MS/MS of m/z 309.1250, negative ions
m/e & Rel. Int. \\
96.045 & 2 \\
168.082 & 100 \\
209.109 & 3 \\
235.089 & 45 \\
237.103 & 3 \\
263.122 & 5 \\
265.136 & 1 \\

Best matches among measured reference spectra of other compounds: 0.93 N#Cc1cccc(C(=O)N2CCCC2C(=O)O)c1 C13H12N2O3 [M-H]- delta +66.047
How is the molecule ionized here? [M-H]-
Molecular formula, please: C18H18N2O3
Determine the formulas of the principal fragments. 263.122 C17H15N2O-; 235.089 C15H11N2O-; 168.082 C12H10N-
SMILES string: N1(C(=O)c2ccc(-c3ccccc3)nc2C)CCCC1C(=O)O
Which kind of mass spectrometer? Bruker timsTOF Pro 2
Which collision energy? 40 eV
CCS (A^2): 181.2
